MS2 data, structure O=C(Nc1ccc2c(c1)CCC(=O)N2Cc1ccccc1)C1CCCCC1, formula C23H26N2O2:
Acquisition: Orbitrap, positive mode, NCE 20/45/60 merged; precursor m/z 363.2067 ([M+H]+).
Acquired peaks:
s, over 30%: [91.0541 [C7H7+]	363.2063 [C23H27N2O2+]]
m, 5 to 30%: [55.0540 [C4H7+]	83.0853 [C6H11+]	162.0788 [C9H10N2O+]	253.1336 [C16H17N2O+]]
w, up to 5%: [65.0383 [C5H5+]	147.0916 [C9H11N2+]	175.0867 [C10H11N2O+]	257.1652 [C16H21N2O+]	285.1598 [C17H21N2O2+]]
